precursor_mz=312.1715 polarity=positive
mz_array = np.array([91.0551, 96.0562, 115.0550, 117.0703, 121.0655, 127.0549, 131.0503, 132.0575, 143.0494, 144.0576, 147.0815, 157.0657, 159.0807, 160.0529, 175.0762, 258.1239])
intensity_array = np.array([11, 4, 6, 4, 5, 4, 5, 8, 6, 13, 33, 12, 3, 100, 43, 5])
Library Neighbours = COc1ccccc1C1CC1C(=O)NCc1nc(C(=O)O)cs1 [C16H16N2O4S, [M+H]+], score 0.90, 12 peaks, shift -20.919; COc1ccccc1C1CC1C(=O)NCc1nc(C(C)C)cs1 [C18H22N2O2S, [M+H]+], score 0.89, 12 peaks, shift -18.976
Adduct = [M+H]+
Formula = C18H21N3O2
Fragments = 175.0762 C11H11O2+, 160.0529 C8H6N3O+, 157.0657 C11H9O+, 147.0815 C10H11O+, 144.0576 C8H6N3+, 132.0575 C7H6N3+, 115.0550 C9H7+, 91.0551 C7H7+
Smiles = COc1cccc(C2CC2C(=O)Nc2cnn(C3CCC3)c2)c1
Instrument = Bruker timsTOF Pro 2
Collision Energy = 40 eV
Ccs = 190.4
